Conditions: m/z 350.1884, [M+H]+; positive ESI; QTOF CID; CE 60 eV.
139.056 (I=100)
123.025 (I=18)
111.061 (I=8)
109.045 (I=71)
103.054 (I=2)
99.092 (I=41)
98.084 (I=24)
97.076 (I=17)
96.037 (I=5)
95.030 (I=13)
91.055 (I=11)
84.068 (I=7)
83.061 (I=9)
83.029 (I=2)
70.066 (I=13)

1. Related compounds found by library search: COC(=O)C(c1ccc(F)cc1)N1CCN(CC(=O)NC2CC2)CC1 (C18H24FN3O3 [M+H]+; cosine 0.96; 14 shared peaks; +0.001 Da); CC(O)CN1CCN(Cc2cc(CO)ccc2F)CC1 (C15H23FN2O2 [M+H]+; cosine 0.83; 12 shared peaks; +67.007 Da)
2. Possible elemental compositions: C13H28ClN7S (-1.2 ppm), C18H24FN3O3 (+2.7 ppm), C18H24F5N (-5.1 ppm), C16H23F4N3O (+9.7 ppm); 39 CHNOPSFCl formulas within 10 ppm
3. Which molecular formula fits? C18H24FN3O3
4. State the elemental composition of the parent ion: C18H25FN3O3+
5. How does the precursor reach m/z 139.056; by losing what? C10H17N3O2
6. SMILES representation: C(=C)CNC(=O)CN1CCN(C(C(=O)OC)c2ccc(F)cc2)CC1
7. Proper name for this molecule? methyl 2-(4-fluorophenyl)-2-(4-{[(prop-2-en-1-yl)carbamoyl]methyl}piperazin-1-yl)acetate
